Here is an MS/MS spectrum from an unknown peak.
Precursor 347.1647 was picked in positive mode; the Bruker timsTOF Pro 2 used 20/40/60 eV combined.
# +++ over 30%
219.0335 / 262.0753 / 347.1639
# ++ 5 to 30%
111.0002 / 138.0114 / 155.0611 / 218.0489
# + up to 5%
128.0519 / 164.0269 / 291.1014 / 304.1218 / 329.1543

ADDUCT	[M+H]+
NEUTRAL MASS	346.1560
FRAGMENTS	262.0753 C13H13ClN3O+; 219.0335 C11H8ClN2O+; 218.0489 C11H9ClN3+; 155.0611 C10H7N2+; 111.0002 C6H4Cl+
FORMULA	C18H23ClN4O
RDBE	9
GROUPS	amide, secondary amine, benzene ring, piperazine, pyrazole, aryl chloride
SMILES	Cc1cn(-c2ccccc2Cl)nc1C(=O)N1CCNC(C(C)C)C1
NAME	(3S)-1-[1-(2-chlorophenyl)-4-methyl-1H-pyrazole-3-carbonyl]-3-(propan-2-yl)piperazine
